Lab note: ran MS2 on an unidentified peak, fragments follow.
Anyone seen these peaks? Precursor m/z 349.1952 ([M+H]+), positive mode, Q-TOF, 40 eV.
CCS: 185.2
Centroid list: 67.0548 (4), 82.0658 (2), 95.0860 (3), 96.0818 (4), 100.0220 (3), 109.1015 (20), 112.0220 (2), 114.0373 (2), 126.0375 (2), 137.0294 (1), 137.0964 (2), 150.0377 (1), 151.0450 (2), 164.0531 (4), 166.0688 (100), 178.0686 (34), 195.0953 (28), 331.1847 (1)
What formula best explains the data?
C19H28N2O2S
Predicted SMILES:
Cc1csc(CC2(O)CCN(C(=O)CC3CC4CCC3C4)CC2)n1
Best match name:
2-{bicyclo[2.2.1]heptan-2-yl}-1-{4-hydroxy-4-[(4-methyl-1,3-thiazol-2-yl)methyl]piperidin-1-yl}ethan-1-one
